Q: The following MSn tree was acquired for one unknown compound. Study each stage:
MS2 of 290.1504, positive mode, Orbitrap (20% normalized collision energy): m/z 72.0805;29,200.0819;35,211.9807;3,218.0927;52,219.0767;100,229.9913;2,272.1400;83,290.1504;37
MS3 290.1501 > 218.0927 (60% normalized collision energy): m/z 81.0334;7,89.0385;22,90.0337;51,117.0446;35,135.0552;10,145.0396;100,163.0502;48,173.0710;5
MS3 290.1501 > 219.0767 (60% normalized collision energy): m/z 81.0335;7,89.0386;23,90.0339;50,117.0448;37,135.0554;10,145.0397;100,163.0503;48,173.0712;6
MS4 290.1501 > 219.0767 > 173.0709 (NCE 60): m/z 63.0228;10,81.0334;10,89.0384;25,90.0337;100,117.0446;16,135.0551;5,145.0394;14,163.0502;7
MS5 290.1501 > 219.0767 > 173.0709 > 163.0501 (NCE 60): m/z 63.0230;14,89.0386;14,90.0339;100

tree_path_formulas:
C15H20N3O3+ -(C4H8O)-> C11H12N3O2+
ADDUCT: [M+H]+
FORMULA: C15H19N3O3
SMILES: CCn1nc(C(=O)NC(C)(C)CO)c(=O)c2ccccc21
